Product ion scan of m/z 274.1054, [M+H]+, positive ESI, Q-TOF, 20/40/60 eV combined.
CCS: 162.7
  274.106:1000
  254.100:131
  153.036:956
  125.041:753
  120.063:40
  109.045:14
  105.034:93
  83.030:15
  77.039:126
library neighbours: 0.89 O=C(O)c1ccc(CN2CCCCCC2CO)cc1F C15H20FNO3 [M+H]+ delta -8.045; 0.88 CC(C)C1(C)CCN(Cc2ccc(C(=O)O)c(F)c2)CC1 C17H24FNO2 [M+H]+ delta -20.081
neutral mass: 273.0977
formula: C13H14F3NO2
rdbe: 6
smiles: O=C(O)c1ccc(CN2CCC(F)(F)CC2)cc1F
name: 4-[(4,4-difluoropiperidin-1-yl)methyl]-2-fluorobenzoic acid
